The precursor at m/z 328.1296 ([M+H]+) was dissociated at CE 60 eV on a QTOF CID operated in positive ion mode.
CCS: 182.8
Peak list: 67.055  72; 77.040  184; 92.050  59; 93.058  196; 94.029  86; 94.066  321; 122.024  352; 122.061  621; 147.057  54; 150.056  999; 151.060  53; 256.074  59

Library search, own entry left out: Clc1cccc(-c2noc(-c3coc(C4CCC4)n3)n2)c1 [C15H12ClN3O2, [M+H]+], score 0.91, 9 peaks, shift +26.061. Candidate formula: C17H17N3O4. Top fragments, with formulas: 122.061 C7H8NO+, 94.066 C6H8N+, 94.029 C5H4NO+, 93.058 C6H7N+, 77.040 C6H5+. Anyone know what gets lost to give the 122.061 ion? C10H10N2O3. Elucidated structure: COc1ccc(-c2noc(-c3coc(C4CCC4)n3)n2)cc1OC.
